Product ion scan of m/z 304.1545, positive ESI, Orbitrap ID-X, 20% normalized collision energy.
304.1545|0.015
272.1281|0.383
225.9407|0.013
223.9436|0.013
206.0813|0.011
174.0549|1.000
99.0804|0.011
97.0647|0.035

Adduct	[M+H]+
Neutral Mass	303.1471
Candidate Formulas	C17H21NO4 (+0.5 ppm), C12H24F3NO2S (-2.5 ppm), C14H22FNO5 (-3.2 ppm); 12 CHNOPSFCl formulas within 5 ppm
Formula	C17H21NO4
Fragments	272.1281 C16H18NO3+, 174.0549 C10H8NO2+, 97.0647 C6H9O+
Smiles	COCc1c(C(=O)NC2(C)CCOCC2)oc2ccccc12
Name	3-(methoxymethyl)-N-(4-methyloxan-4-yl)-1-benzofuran-2-carboxamide
